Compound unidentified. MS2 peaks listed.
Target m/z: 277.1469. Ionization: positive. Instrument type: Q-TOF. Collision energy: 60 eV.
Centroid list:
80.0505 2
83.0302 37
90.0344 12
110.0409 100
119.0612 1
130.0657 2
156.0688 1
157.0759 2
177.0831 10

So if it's [M+H]+, the molecule itself is 277.1469 - 1.0073 = 276.1396 Da.
Taking C14H17FN4O from the 16 candidates at 10 ppm (+3.6 ppm error, RDBE 8).
MS2 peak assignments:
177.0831 C10H10FN2+, loss of C4H8N2O
110.0409 C6H5FN+, loss of C8H13N3O
Q: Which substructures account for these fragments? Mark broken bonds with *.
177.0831 *C1CC(*)N(Cc2ccncc2F)C1
110.0409 *Cc1ccncc1F
The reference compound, Fc1cnccc1CN1CC(OC)CC1c1ncc[nH]1, has the formula C14H17FN4O.
